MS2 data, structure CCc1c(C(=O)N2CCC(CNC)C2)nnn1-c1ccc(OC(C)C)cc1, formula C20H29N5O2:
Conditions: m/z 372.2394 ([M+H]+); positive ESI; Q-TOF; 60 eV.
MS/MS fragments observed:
|peak|m/z|Rel. Int. [%]|label|
|---|---|---|---|
|1|117.0579|22||
|2|145.0527|57|C7H5N4+|
|3|148.0760|24||
|4|160.0764|100||
|5|173.0477|36||
|6|175.0634|56||
|7|188.0713|62||
|8|190.0866|32||
Ion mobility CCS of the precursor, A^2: 202.8
